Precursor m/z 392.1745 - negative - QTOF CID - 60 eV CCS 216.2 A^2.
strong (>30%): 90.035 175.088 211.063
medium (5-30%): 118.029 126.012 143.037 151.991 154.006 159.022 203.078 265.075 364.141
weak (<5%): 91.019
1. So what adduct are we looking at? [M-H]-
2. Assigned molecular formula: C20H28ClN3O3
3. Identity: N-[3-chloro-4-(propylcarbamoyl)phenyl]-4-(cyclobutylmethyl)morpholine-3-carboxamide
4. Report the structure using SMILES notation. C(C1CCC1)N1CCOCC1C(=O)Nc1ccc(C(=O)NCCC)c(Cl)c1
